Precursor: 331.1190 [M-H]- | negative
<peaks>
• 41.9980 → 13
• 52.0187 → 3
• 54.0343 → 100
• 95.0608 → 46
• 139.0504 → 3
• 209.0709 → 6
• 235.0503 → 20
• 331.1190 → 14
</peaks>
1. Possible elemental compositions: C14H16F4N4O (+0.8 ppm), C13H27Cl2FN2S (+2.0 ppm), C15H21FO7 (-2.6 ppm), C19H16N4O2 (-3.2 ppm); 35 CHNOPSFCl formulas within 5 ppm
2. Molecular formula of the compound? C19H16N4O2
3. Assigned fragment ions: 235.0503 C14H7N2O2-, 209.0709 C13H9N2O-, 95.0608 C5H7N2-, 41.9980 CNO-
4. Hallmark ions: 41.9980 = cyanate
5. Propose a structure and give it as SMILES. Cc1cc(C(=O)Nc2cccc(-c3nc4ccccc4o3)c2)n(C)n1
6. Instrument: Orbitrap ID-X
7. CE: 45% (normalized)
